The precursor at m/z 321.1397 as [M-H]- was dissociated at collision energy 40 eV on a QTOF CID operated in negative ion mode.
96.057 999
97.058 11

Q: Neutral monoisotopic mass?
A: 322.1463
Q: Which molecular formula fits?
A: C15H22N4O2S
Q: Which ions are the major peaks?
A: 96.057 C4H6N3-
Q: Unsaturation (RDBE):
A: 7
Q: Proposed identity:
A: N-[2-(3,5-dimethyl-1H-1,2,4-triazol-1-yl)propyl]-3,4-dimethylbenzene-1-sulfonamide
Q: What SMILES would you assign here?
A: Cc1nc(C)n(C(C)CNS(=O)(=O)c2ccc(C)c(C)c2)n1
